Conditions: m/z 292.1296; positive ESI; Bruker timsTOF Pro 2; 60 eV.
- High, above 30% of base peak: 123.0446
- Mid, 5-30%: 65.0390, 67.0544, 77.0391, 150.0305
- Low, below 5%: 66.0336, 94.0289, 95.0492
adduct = [M+H]+
formula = C14H17N3O4
name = ethyl 3-(3,5-dimethylfuran-2-amido)-1-methyl-1H-pyrazole-4-carboxylate
smiles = CCOC(=O)c1cn(C)nc1NC(=O)c1oc(C)cc1C
